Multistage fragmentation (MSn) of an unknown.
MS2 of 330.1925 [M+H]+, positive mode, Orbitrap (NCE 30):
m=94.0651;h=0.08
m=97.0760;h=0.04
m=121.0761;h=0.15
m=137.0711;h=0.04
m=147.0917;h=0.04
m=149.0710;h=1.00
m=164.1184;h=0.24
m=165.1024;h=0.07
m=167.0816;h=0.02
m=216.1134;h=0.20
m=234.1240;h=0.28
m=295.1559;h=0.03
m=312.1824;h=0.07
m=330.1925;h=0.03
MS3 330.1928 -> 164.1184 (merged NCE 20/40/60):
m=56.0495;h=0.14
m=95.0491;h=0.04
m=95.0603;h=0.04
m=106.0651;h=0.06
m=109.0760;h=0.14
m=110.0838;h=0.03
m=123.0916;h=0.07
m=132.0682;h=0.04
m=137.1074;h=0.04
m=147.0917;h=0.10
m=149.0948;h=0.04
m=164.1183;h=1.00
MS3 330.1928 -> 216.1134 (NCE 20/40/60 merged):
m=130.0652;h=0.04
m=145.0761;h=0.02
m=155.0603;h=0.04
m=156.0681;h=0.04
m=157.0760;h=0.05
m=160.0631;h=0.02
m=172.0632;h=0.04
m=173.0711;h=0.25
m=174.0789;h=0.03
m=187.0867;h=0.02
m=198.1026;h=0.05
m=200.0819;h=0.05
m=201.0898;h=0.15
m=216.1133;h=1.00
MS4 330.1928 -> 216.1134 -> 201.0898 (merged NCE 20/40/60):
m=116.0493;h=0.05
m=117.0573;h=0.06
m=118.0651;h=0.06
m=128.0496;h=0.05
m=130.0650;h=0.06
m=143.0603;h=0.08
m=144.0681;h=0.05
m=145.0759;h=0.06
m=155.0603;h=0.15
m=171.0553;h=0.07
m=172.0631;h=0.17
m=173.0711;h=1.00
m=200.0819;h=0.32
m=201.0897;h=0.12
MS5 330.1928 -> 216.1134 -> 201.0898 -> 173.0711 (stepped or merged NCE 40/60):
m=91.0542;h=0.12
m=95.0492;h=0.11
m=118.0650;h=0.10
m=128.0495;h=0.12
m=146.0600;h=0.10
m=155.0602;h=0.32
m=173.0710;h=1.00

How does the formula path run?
C17H24N5O2+ -(C8H10N2O2)-> C9H14N3+
C17H24N5O2+ -(C5H10N2O)-> C12H14N3O+ -(CH3)-> C11H11N3O+ -(CH2N)-> C10H9N2O+
- Candidate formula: C17H23N5O2
- Give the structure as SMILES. O=C(NC1CCOC1c1cnn(C)c1C)c1ccnc(N(C)C)c1
